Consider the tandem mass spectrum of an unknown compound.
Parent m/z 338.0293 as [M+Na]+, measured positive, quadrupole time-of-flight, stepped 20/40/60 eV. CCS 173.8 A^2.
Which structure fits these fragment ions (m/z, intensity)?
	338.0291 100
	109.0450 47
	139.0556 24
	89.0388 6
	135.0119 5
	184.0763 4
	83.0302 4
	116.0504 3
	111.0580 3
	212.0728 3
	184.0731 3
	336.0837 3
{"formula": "C13H14FNO3S2", "smiles": "COc1ccc(F)cc1CS(=O)(=O)Cc1csc(C)n1"}
